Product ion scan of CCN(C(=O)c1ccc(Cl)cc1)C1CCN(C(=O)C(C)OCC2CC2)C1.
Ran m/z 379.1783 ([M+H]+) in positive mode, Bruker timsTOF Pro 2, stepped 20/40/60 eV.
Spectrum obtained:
96.0813 (rel. int. 4)  111.0001 (rel. int. 20)  138.0110 (rel. int. 3)  138.9951 (rel. int. 100)  253.1109 (rel. int. 19)  279.1270 (rel. int. 3)  325.1324 (rel. int. 85)  379.1791 (rel. int. 37)
CCS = 192.1
